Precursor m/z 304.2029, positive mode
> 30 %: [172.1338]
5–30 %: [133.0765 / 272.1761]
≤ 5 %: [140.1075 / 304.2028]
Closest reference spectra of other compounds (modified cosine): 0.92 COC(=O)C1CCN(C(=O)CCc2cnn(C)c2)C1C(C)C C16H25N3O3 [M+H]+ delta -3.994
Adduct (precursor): [M+H]+
Proposed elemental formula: C17H25N3O2
Structural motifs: methoxy, tertiary amine, benzene ring, piperidine, imidazole
Inferred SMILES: COC(CN1CCCCC1c1nc2ccccc2n1C)OC
Instrument: Bruker timsTOF Pro 2
Energy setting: 20 eV
